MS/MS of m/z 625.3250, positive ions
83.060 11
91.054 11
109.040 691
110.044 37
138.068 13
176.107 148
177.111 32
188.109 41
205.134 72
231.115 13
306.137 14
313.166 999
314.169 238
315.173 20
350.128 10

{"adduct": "[2M+H]+", "neutral_mass": "312.1586", "formula": "C17H20N4O2", "fragments": "313.166 C17H21N4O2+; 176.107 C11H14NO+; 109.040 C5H5N2O+", "groups": "amide; lactam; benzene ring; pyrazole", "name": "5-methyl-N-{[(2R,3S)-1-methyl-5-oxo-2-phenylpyrrolidin-3-yl]methyl}-1H-pyrazole-4-carboxamide", "smiles": "Cc1[nH]ncc1C(=O)NCC1CC(=O)N(C)C1c1ccccc1", "instrument": "Bruker timsTOF Pro 2", "collision_energy": "stepped 20/40/60 eV", "ccs": "255.9"}
